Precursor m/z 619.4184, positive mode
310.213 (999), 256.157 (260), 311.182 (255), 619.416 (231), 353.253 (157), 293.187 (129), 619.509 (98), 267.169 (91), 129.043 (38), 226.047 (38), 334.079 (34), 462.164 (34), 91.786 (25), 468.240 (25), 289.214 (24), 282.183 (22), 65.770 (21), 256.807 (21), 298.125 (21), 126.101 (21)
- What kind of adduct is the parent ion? [2M+H]+
- Provide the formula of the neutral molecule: C16H27N3O3
- Calculated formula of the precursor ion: C32H55N6O6+
- MS2 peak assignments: 310.213 C16H28N3O3+, 293.187 C16H25N2O3+, 267.169 C14H23N2O3+
- Structure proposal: CC1(C)CN(C(=O)C2(C3(O)CNC3)CCC2)CC2(CNC2)O1
- Instrument: Bruker timsTOF Pro 2
- Energy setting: 20/40/60 eV combined
- CCS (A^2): 246.8
